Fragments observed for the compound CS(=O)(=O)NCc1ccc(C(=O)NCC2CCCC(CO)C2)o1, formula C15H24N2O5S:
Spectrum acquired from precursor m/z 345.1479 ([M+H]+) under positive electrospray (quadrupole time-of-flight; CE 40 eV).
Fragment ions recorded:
81.0332 | 3 C5H5O+
81.0705 | 2 C6H9+
83.0500 | 2 C5H7O+
95.0135 | 5 C5H3O2+
107.0861 | 6 C8H11+
109.0287 | 3 C6H5O2+
109.1017 | 14 C8H13+
112.0398 | 2 C5H6NO2+
122.0239 | 71 C6H4NO2+
124.0396 | 7 C6H6NO2+
138.0557 | 4 C7H8NO2+
202.0175 | 100 C7H8NO4S+
CCS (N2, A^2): 179.1
